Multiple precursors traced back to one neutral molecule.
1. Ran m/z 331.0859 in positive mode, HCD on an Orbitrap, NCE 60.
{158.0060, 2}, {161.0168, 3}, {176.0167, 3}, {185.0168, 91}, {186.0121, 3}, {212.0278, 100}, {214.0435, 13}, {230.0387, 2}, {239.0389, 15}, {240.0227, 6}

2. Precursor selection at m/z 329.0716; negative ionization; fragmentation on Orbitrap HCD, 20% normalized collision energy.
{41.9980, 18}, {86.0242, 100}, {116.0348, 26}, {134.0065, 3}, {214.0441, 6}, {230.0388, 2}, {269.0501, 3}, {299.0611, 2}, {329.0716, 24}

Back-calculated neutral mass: 330.0786 from 331.0859 as [M+H]+, 330.0789 from 329.0716 as [M-H]-.
formula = C15H14N4O3S
fragments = from the [M-H]- precursor, 269.0501 C13H9N4OS-, 214.0441 C11H8N3S-, 116.0348 C4H6NO3-, 86.0242 C3H4NO2-, 41.9980 CNO-
smiles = O=C(NC(CO)CO)c1nccnc1-c1nc2ccccc2s1
